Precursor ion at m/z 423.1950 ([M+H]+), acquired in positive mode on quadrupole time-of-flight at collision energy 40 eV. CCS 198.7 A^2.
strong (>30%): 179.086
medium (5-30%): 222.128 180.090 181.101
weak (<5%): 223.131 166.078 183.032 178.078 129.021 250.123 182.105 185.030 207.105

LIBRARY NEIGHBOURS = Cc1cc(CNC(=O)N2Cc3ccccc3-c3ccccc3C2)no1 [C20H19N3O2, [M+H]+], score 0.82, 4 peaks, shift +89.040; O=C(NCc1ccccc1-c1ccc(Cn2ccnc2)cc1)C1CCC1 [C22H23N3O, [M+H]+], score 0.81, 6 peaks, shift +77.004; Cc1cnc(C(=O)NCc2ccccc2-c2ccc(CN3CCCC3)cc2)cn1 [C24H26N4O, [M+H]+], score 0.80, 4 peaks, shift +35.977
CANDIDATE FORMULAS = C24H27ClN4O (+0.9 ppm), C14H25ClF2N10O (+1.9 ppm), C20H22F4N6 (+8.3 ppm); 147 CHNOPSFCl formulas within 10 ppm
FORMULA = C24H27ClN4O
PRECURSOR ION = C24H28ClN4O+
GROUPS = amide; secondary amine; tertiary amine; benzene ring; pyridine; aryl chloride
SMILES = CC(NCc1ccccc1-c1ccc(CN(C)C)cc1)C(=O)Nc1ccc(Cl)cn1
